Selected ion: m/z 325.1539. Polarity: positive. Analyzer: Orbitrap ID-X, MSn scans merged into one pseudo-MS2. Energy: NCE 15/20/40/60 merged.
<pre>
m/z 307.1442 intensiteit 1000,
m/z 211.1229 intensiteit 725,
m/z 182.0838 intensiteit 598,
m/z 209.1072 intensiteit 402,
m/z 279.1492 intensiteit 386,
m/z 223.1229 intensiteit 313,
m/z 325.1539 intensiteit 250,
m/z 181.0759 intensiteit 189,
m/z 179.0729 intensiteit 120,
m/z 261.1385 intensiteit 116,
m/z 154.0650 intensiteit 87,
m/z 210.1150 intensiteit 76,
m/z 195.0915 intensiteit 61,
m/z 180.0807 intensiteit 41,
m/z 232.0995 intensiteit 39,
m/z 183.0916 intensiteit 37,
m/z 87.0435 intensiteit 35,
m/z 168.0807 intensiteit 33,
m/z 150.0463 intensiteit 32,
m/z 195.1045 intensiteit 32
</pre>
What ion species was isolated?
[M+H]+
Which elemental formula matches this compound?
C19H20N2O3
Which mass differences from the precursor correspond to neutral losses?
H2O (water) to 307.1442; CH2O2 (formic acid (or H2O + CO)) to 279.1492
Hydrogen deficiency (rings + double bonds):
11
Structure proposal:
CCn1c2ccccc2c2cc(NC(=O)CCCC(=O)O)ccc21
Name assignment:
5-[(9-ethyl-9H-carbazol-3-yl)amino]-5-oxopentanoic acid
